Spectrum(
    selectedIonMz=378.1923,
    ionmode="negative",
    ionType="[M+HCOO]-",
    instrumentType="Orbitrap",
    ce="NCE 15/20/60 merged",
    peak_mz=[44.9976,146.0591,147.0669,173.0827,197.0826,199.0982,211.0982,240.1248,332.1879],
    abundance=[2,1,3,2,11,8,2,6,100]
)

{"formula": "C20H23N5", "groups": "tertiary amine, benzene ring, pyrrolidine, pyrimidine", "smiles": "Cc1cc2ncnc(N3CC4CN(Cc5ccccc5)CC4C3)c2[nH]1"}
